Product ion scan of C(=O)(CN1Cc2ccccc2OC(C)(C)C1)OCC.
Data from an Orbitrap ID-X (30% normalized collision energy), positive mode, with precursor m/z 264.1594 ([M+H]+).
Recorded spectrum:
strong (>30%): 158.1176 84.0805
medium (5-30%): 107.0489 130.0861
weak (<5%): 161.0962 119.0491 196.1082
